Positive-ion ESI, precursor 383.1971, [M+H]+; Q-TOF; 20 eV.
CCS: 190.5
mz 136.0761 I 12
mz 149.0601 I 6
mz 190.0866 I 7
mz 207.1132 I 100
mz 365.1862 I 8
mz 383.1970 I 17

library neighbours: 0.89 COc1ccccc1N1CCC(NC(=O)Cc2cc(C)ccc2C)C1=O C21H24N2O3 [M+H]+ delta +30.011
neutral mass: 382.1893
candidate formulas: C22H26N2O4 (+1.5 ppm), C19H27FN2O5 (-1.5 ppm), C20H31FN2S2 (-3.8 ppm), C12H27ClF4N6O (+7.1 ppm), C27H26O2 (-9.0 ppm); 73 CHNOPSFCl formulas within 10 ppm
formula: C22H26N2O4
fragments: 365.1862 C22H25N2O3+; 207.1132 C11H15N2O2+; 136.0761 C8H10NO+
neutral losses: H2O (water) to 365.1862
rdbe: 11
smiles: CCOc1ccccc1CCC(=O)NC1CCN(c2ccccc2OC)C1=O
